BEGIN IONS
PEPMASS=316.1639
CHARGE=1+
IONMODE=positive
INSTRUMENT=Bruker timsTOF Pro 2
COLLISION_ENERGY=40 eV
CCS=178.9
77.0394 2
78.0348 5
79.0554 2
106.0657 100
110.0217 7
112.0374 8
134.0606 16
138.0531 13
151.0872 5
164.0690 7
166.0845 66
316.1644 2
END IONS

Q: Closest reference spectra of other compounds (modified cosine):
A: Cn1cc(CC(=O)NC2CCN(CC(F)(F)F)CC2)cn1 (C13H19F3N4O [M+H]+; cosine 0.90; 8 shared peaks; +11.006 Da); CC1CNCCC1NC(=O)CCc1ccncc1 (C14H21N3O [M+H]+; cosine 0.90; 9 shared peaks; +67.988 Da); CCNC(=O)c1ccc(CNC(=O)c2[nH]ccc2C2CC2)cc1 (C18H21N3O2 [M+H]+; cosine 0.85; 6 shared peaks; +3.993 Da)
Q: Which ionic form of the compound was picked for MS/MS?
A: [M+H]+
Q: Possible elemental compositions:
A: C15H20F3N3O (+2.5 ppm), C9H22FN5O6 (+3.8 ppm), C9H23ClFN7O2 (-6.2 ppm); 31 CHNOPSFCl formulas within 10 ppm
Q: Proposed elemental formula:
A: C15H20F3N3O
Q: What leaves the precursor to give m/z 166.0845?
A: C8H10N2O
Q: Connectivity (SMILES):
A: CC(C(=O)NC1CCN(CC(F)(F)F)CC1)c1cccnc1
Q: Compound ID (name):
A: 2-(pyridin-3-yl)-N-[1-(2,2,2-trifluoroethyl)piperidin-4-yl]propanamide
